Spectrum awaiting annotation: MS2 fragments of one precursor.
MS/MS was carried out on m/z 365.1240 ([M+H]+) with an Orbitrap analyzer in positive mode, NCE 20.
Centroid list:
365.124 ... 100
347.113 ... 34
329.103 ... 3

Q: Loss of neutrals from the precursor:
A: H2O (water) to 347.113, H4O2 (two waters) to 329.103
Q: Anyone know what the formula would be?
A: C19H16N4O4
Q: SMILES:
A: Cc1cc(Nc2ccccc2C(=O)O)nc(Nc2ccc(C(=O)O)cc2)n1
Q: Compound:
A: Bisanilinopyrimidine, 3k
